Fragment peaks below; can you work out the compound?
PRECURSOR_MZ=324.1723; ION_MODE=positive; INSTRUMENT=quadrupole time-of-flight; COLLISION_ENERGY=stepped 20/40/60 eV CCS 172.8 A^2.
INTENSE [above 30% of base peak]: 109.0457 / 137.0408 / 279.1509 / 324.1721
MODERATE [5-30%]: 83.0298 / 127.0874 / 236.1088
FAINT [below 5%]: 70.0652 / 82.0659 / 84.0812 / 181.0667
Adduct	[M+H]+
Neutral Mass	323.1645
Precursor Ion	C16H23FN3O3+
Fragments	279.1509 C15H20FN2O2+; 236.1088 C13H15FNO2+; 137.0408 C8H6FO+; 127.0874 C6H11N2O+; 109.0457 C7H6F+
Neutral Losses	CH3NO (formamide (or NH3 + CO)) to 279.1509
Diagnostic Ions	109.0457 = fluorobenzyl
Formula	C16H22FN3O3
Rdbe	7
Groups	amide; tertiary amine; benzene ring; morpholine; aryl fluoride
Smiles	Cc1ccc(F)cc1C(=O)N1CCOC(CN(C)CC(N)=O)C1
